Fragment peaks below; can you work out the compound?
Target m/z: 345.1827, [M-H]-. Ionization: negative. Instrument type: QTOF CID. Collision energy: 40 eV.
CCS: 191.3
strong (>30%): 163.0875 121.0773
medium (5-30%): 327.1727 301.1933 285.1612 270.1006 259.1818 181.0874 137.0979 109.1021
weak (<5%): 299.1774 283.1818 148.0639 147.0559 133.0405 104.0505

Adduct [M-H]- -> M = 345.1827 + 1.0073 = 346.1900 Da
Got 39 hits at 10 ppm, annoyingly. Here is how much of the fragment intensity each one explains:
C12H26N8O2S +0.1 ppm, 98%
C19H26N2O4 +2.1 ppm, 100%
C13H27N6O3P +5.1 ppm, 98%
C12H23FN8O3 +6.5 ppm, 100%
C15H22N8O2 +9.8 ppm, 99%
The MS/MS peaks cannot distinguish C19H26N2O4 from C12H23FN8O3. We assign C19H26N2O4 (+2.1 ppm error, RDBE 8).
Annotated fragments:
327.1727 C19H23N2O3-, loss of water (H2O)
301.1933 C18H25N2O2-, loss of carbon dioxide (CO2)
259.1818 C16H23N2O-, loss of C3H2O3
181.0874 C10H13O3-, loss of C9H12N2O
163.0875 C9H11N2O-, loss of C10H14O3
137.0979 C9H13O-, loss of C10H12N2O3
121.0773 C7H9N2-, loss of C12H16O4
Substructures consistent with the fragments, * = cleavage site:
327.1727 *C(=O)C1(CC(=O)Nc2ccc(C)c(NC(C)=O)c2)CCCCCC1
301.1933 *C1(CC(=O)Nc2ccc(C)c(NC(C)=O)c2)CCCCCC1
259.1818 *Nc1cc(NC(=O)CC2(*)CCCCCC2)ccc1C
181.0874 *C(=O)CC1(C(=O)O)CCCCCC1
Final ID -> CC(=O)Nc1cc(NC(=O)CC2(C(=O)O)CCCCCC2)ccc1C | C19H26N2O4
